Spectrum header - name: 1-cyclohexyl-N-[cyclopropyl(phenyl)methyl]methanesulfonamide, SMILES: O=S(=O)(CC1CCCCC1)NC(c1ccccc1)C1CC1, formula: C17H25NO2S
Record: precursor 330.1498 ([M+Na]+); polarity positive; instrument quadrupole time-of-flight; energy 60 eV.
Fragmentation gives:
[91.0547 (100) [C7H7+], 103.0531 (5) [C8H7+], 115.0550 (11), 116.0622 (14) [C9H8+], 127.0555 (3) [C5H12NaS+], 128.0583 (2), 129.0697 (3) [C10H9+], 131.0868 (13) [C10H11+]]
